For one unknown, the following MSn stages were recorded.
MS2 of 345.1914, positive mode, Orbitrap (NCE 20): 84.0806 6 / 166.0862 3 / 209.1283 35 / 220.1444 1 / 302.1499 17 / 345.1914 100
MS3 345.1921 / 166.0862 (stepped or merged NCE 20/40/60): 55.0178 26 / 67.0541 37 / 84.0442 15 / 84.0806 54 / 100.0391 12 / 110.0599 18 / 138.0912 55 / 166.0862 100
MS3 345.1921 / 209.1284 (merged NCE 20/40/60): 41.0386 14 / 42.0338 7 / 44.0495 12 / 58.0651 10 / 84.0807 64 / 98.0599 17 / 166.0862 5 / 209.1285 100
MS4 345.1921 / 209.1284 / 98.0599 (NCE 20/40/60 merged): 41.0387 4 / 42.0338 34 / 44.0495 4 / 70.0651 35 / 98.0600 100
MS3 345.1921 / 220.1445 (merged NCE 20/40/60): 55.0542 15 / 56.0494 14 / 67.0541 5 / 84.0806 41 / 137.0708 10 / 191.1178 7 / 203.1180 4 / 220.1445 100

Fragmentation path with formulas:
C18H25N4O3+, minus C9H13N3O gives C9H12NO2+
C18H25N4O3+, minus C7H8N2O gives C11H17N2O2+, minus C6H9NO gives C5H8NO+
C18H25N4O3+, minus C6H7NO2 gives C12H18N3O+
Q: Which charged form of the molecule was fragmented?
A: [M+H]+
Q: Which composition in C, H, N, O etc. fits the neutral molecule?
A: C18H24N4O3
Q: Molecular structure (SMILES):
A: CN1CC(C(=O)N2CCC(COc3ccc(C4CC4)nn3)C2)CC1=O
